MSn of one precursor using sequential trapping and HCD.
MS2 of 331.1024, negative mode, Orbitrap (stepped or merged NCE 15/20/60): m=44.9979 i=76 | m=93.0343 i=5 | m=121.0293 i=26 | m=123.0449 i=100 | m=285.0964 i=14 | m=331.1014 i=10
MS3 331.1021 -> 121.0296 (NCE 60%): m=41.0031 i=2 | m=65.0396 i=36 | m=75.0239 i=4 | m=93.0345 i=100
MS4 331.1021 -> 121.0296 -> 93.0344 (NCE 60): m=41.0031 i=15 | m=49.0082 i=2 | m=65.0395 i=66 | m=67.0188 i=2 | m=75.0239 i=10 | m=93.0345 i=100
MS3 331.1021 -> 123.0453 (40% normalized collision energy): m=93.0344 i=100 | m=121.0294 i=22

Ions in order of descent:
C14H19O9- -(C7H14O7)-> C7H5O2- -(CO)-> C6H5O-
C14H19O9- -(C7H12O7)-> C7H7O2-
Adduct	[M+HCOO]-
Formula	C13H18O7
Class	Organic oxygen compounds > Organooxygen compounds > Carbohydrates and carbohydrate conjugates
Np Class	Shikimates and Phenylpropanoids / Phenolic acids (C6-C1)
Smiles	c1cccc(OC2OC(CO)C(O)C(O)C2O)c1CO
Name	salicin
Main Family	Salicaceae
